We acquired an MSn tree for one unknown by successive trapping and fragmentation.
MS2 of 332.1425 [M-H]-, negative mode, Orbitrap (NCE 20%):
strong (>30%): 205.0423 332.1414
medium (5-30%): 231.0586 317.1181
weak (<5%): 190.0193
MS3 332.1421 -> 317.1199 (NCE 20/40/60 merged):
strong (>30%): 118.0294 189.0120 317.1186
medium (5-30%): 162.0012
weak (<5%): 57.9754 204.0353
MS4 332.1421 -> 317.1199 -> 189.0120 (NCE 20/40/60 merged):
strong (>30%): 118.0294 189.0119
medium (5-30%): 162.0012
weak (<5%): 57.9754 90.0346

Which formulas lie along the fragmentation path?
C17H22N3O2S- -(CH3)-> C16H19N3O2S- -(C7H14NO)-> C9H5N2OS-
Formula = C17H23N3O2S
Smiles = COc1ccc(-c2cnc(SCCNC(=O)C(C)(C)C)[nH]2)cc1
